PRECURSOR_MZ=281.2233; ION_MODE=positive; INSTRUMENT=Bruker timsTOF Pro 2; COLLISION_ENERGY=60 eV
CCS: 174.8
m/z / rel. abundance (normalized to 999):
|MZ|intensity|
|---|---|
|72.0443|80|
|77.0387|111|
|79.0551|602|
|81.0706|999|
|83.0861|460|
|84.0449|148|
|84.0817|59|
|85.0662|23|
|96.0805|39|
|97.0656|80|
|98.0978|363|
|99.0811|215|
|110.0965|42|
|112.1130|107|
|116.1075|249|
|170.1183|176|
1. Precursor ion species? [M+H]+
2. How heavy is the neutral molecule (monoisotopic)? 280.2151
3. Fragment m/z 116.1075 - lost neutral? C10H15NO
4. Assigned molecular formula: C16H28N2O2
5. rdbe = 4
6. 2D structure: O=C(NCC1CCCOC1)C1CN(C2CCCCC2)C1
